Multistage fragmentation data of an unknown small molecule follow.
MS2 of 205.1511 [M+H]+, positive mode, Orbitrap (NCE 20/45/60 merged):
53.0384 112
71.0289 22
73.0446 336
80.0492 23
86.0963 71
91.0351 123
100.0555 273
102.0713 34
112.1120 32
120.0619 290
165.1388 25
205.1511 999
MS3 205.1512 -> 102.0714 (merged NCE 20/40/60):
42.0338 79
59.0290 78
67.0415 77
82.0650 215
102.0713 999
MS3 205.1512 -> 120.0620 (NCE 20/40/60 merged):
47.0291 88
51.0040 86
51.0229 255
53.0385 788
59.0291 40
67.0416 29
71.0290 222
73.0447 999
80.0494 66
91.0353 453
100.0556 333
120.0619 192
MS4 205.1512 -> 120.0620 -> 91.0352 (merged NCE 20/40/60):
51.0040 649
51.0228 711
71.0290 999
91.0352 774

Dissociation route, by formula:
C10H19F2N2+ -(C5H10FN)-> C5H9FN+
C10H19F2N2+ -(C5H11N)-> C5H8F2N+ -(CH3N)-> C4H5F2+
1. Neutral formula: C10H18F2N2
2. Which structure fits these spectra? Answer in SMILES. FC1(F)CNCCC1N1CCCCC1
3. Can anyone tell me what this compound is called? 3',3'-Difluoro-1,4'-bipiperidine
